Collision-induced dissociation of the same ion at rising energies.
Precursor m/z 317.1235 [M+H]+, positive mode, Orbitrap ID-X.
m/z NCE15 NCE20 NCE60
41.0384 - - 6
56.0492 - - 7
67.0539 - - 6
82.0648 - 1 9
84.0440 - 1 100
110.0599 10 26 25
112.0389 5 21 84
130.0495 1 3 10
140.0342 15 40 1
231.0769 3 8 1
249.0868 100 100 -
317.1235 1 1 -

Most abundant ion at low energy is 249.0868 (C12H13N2O4+); at high energy it is 84.0440 (C4H6NO+).
{"fragments": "249.0868 C12H13N2O4+, 140.0342 C6H6NO3+, 112.0389 C5H6NO2+, 110.0599 C6H8NO+, 84.0440 C4H6NO+", "formula": "C15H16N4O4", "smiles": "c1ccnn1C(CNC(=O)CN1C(=O)CCC1=O)c1ccco1"}
